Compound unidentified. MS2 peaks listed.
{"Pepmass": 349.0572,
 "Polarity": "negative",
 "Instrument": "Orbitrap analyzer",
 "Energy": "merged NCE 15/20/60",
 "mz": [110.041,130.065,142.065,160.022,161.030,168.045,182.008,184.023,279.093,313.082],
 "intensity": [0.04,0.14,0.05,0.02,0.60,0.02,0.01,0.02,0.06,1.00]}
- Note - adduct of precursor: [M+Cl]-
- Any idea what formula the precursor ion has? C17H15ClFN2OS-
- State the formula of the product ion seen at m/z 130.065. C9H8N-
- Elemental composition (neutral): C17H15FN2OS
- Ring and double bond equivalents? 11
- Moieties: amide, thioether, benzene ring, indole, aryl fluoride
- Structure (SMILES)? Cc1[nH]c2ccccc2c1SCC(=O)Nc1ccc(F)cc1
